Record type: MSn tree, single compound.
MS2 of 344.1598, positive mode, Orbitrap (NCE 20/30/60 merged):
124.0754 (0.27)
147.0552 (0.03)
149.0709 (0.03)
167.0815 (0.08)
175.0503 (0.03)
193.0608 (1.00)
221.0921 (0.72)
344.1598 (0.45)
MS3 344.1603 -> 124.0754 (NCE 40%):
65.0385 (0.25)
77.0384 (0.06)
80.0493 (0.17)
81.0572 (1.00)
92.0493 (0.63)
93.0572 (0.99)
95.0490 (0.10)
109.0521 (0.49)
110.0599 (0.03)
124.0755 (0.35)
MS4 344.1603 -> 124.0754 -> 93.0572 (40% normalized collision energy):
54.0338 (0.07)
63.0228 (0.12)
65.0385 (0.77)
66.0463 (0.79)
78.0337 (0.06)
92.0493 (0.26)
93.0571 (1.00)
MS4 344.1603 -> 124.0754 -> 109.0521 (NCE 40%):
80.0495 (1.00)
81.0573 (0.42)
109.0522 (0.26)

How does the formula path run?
C18H22N3O4+ -(C11H12N2O3)-> C7H10NO+ -(CH3O)-> C6H7N+
C18H22N3O4+ -(C11H12N2O3)-> C7H10NO+ -(CH3)-> C6H7NO+
Anyone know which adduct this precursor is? [M+H]+
So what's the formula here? C18H21N3O4
Write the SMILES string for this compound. CCOC(=O)c1cc(NC(=O)Nc2cccc(OC)c2)c(C)nc1C
